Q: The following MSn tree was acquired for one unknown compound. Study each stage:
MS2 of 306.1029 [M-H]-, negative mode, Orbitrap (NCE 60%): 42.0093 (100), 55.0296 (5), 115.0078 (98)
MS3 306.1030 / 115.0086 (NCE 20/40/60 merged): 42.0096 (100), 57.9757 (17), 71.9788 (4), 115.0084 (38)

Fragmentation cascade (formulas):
C13H16N5O2S-, minus C11H13NO2 gives C2H3N4S-
FORMULA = C13H17N5O2S
SMILES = S(c1nnnn1C)C(C)C(=O)Nc1ccc(OCC)cc1
NAME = N-(4-ethoxyphenyl)-2-[(1-methyl-1H-tetrazol-5-yl)thio]propanamide
